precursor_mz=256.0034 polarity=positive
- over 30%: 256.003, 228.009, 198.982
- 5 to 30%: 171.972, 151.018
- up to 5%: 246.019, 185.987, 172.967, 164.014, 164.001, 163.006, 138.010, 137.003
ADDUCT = [M+H]+
FORMULA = C10H7Cl2N3O
CLASS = Organoheterocyclic compounds > Diazanaphthalenes > Benzodiazines
NAME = anagrelide
SMILES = Clc1c(Cl)ccc2c1CN1CC(=O)N=C1N2
INSTRUMENT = Orbitrap ID-X
COLLISION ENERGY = NCE 20/45/60 merged
